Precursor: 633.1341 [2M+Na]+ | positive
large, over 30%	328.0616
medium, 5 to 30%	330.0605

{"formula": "C15H15NO4S", "precursor_ion": "C30H30N2NaO8S2+", "instrument": "Bruker timsTOF Pro 2", "collision_energy": "40 eV", "ccs": "232.2"}
